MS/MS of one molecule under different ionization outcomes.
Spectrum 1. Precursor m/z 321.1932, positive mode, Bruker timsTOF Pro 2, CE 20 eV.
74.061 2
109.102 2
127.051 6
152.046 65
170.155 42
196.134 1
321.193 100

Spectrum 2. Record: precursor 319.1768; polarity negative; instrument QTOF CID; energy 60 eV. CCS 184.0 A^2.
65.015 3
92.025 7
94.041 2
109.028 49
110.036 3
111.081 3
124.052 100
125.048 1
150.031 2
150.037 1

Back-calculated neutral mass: 320.1859 from 321.1932 as [M+H]+, 320.1841 from 319.1768 as [M-H]-.
Formula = C16H24N4O3
Fragments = from the [M-H]- precursor, 124.052 C5H6N3O-; 110.036 C4H4N3O-; 109.028 C6H5O2-; 92.025 C4H2N3-; 65.015 C3HN2-
Smiles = COc1nccc(NC(=O)N2CCOC(C3CCCCC3)C2)n1
